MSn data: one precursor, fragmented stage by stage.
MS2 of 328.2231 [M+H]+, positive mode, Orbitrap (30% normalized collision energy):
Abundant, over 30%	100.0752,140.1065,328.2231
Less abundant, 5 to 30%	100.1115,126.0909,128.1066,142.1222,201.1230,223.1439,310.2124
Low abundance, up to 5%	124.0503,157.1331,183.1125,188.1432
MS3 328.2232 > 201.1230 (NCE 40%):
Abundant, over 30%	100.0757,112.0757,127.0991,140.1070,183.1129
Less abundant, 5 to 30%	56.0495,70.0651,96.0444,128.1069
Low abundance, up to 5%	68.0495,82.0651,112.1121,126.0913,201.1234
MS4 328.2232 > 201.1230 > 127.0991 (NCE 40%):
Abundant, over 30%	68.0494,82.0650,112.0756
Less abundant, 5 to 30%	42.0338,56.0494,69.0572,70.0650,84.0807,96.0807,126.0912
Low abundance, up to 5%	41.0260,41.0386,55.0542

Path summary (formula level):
C16H30N3O4+ -(C7H13NO)-> C9H17N2O3+ -(C2H4NO2)-> C7H13NO+
- Based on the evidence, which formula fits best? C16H29N3O4
- Putative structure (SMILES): CC1CCN(C(=O)C(=O)NCC(C)(O)CN2CCOCC2)CC1
